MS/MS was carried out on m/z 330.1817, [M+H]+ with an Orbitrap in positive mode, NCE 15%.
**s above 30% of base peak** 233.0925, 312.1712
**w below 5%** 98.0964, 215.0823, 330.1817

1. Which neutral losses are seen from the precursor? H2O (water) to 312.1712
2. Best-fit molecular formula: C18H23N3O3
3. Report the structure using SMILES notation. COc1ccc(C)cc1-n1ccc(C(=O)N(C)CC(O)C2CC2)n1
